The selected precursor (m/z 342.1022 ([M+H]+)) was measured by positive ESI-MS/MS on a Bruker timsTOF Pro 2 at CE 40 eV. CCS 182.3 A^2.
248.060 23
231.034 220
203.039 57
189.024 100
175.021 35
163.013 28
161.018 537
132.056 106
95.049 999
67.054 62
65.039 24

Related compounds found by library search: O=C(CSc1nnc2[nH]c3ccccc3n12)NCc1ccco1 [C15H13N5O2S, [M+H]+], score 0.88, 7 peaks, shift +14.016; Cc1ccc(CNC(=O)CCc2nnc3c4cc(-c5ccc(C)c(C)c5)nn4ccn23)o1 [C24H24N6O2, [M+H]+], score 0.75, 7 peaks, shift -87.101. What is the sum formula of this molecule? C16H15N5O2S. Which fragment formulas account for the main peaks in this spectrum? 231.034 C10H7N4OS+; 203.039 C9H7N4S+; 189.024 C8H5N4S+; 95.049 C6H7O+; 67.054 C5H7+. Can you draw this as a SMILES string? CC(NC(=O)CSc1nnc2[nH]c3ccccc3n12)c1ccco1.
